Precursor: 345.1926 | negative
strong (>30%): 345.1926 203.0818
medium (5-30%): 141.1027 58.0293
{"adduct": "[M-H]-", "formula": "C18H26N4O3", "fragments": "203.0818 C11H11N2O2-, 141.1027 C7H13N2O-, 58.0293 C2H4NO-", "smiles": "CC(=O)N1CCCN(C(=O)Nc2ccc(C(=O)NC(C)C)cc2)CC1", "instrument": "Orbitrap ID-X", "collision_energy": "NCE 20%"}
